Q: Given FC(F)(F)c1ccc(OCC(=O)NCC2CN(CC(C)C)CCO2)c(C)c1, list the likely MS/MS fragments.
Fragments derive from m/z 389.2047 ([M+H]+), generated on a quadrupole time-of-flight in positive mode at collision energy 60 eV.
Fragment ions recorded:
80.050 23 C5H6N+
82.066 30 C5H8N+
100.076 88 C5H10NO+
109.045 28
112.076 32 C6H10NO+
156.139 29 C9H18NO+
159.042 100 C8H6F3+
189.052 25 C9H8F3O+
